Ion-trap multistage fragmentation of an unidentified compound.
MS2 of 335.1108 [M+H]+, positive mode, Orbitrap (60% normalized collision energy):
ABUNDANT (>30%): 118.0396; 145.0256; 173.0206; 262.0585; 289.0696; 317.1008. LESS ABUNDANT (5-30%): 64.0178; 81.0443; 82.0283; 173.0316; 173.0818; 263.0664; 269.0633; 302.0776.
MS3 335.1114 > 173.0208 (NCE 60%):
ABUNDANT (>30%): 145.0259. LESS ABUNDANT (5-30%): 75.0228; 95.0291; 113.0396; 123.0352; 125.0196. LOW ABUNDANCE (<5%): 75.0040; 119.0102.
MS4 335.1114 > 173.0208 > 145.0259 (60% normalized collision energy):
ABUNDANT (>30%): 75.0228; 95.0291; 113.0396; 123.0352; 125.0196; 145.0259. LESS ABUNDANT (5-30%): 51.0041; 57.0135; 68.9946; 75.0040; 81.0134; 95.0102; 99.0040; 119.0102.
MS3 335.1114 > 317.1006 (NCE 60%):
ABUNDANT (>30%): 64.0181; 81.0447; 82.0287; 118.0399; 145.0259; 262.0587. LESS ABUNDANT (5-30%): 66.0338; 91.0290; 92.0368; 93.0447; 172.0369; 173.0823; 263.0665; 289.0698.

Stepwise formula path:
C16H14F3N4O+ -(C8H10N4)-> C8H4F3O+ -(CO)-> C7H4F3+
C16H14F3N4O+ -(H2O)-> C16H12F3N4+
Q: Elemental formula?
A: C16H13F3N4O
Q: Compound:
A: N-{2-ETHYL-[1,2,4]TRIAZOLO[1,5-A]PYRIDIN-8-YL}-4-(TRIFLUOROMETHYL)BENZAMIDE
Q: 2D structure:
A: CCc1nc2c(NC(=O)c3ccc(C(F)(F)F)cc3)cccn2n1
